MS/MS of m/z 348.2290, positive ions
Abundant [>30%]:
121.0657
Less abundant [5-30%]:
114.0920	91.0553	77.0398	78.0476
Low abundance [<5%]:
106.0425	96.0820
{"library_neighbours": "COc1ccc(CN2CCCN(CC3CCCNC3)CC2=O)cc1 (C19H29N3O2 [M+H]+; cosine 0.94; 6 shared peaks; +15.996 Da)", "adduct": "[M+H]+", "neutral_mass": "347.2209", "formula": "C19H29N3O3", "fragments": "121.0657 C8H9O+, 114.0920 C6H12NO+, 91.0553 C7H7+", "diagnostic_ions": "121.0657 = methoxybenzyl, 91.0553 = benzyl/tropylium, 77.0398 = phenyl", "smiles": "COc1ccc(CN2CCN(C(=O)CN3CCC(O)CC3)CC2)cc1", "instrument": "Bruker timsTOF Pro 2", "collision_energy": "60 eV", "ccs": "197.9"}
